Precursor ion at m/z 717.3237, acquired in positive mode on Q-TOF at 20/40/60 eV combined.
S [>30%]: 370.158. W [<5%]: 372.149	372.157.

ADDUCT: [2M+Na]+
NEUTRAL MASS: 347.1667
FORMULA: C18H25N3O2S
